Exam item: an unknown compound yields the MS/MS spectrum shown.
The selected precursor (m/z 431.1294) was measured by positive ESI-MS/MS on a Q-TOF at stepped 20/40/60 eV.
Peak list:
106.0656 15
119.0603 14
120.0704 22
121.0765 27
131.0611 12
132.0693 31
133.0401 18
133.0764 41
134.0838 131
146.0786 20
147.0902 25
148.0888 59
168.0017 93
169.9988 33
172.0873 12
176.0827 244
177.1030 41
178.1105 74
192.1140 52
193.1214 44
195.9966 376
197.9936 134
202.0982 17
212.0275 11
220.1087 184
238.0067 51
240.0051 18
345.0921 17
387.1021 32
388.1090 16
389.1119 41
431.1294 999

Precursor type [M+H]+; M(neutral) = 431.1294 - 1.0073 = 430.1221 Da.
Elemental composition C21H20ClFN4O3 (+3.1 ppm, RDBE 13), picked from 260 formulas within 10 ppm.
Consistent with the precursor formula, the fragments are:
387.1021 C19H17ClFN4O2+, loss of C2H4O
238.0067 C11H6ClFNO2+, loss of C10H15N3O
195.9966 C9H4ClFNO+, loss of C12H17N3O2
168.0017 C8H4ClFN+, loss of C13H17N3O3
134.0838 C8H10N2+, loss of C13H11ClFN2O3
133.0764 C8H9N2+, loss of C13H12ClFN2O3
Output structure Cc1onc(-c2c(F)cccc2Cl)c1C(=O)NCc1ccnc(N2CCOCC2)c1, formula C21H20ClFN4O3.
